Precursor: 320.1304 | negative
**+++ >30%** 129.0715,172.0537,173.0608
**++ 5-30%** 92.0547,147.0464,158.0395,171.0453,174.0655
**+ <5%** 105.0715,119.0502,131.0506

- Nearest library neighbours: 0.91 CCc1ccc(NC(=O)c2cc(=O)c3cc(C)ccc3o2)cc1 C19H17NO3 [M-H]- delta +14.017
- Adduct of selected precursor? [M-H]-
- Exact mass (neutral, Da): 321.1365
- What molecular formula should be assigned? C20H19NO3
- Parent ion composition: C20H18NO3-
- Tentative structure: Cc1ccc(C)c(NC(=O)c2cc(=O)c3c(C)cc(C)cc3o2)c1
- Compound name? N-(2,5-dimethylphenyl)-5,7-dimethyl-4-oxo-4H-chromene-2-carboxamide
- MS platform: Bruker timsTOF Pro 2
- Collision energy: 60 eV
- Collision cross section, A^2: 185.6
